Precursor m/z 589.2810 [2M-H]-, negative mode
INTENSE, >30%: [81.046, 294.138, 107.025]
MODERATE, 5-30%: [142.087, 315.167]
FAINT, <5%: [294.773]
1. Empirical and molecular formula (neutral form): C16H17N5O
2. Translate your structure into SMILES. Cn1cc(CNC(=O)Cc2ccn[nH]2)c(-c2ccccc2)n1
3. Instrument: Bruker timsTOF Pro 2
4. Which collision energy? 60 eV
5. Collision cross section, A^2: 233.2
